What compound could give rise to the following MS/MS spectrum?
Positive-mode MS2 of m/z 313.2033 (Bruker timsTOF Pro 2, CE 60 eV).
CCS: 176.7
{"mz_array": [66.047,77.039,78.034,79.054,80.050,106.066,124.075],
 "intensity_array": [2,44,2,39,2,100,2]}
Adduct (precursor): [M+H]+
Computed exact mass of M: 312.1950
Provide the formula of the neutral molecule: C18H24N4O
How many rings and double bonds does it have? 9
What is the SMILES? CCc1ccnc(C(=O)N2CCC(c3cnn(CC)c3)CC2)c1
